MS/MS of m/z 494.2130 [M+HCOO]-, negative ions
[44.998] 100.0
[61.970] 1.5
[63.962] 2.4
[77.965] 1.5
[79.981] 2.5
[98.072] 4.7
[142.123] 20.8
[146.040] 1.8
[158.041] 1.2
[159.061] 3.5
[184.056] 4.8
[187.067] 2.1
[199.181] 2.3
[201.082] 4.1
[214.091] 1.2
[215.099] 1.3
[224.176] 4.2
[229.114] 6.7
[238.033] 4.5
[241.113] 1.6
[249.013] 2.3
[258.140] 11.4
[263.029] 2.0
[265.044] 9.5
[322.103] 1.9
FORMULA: C23H32FN3O3S
GROUPS: amide; sulfonamide; benzene ring; aryl fluoride
NAME: 1-{4-[5-(4-FLUOROPHENYL)-4-METHYL-1,1-DIOXIDO-3-ISOTHIAZOLYL]-1,4-DIAZEPAN-1-YL}-2-PROPYL-1-PENTANONE
SMILES: CCCC(CCC)C(=O)N1CCCN(C2=NS(=O)(=O)C(c3ccc(F)cc3)=C2C)CC1
INSTRUMENT: Orbitrap ID-X
COLLISION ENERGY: NCE 60
